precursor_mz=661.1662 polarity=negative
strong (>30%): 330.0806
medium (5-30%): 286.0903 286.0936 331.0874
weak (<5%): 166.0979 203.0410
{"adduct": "[2M-H]-", "formula": "C17H17NO4S", "fragments": "330.0806 C17H16NO4S-; 286.0903 C16H16NO2S-", "smiles": "COc1ccc(N(Cc2cccs2)C(=O)C2CC2C(=O)O)cc1", "instrument": "Bruker timsTOF Pro 2", "collision_energy": "20/40/60 eV combined", "ccs": "249.0"}
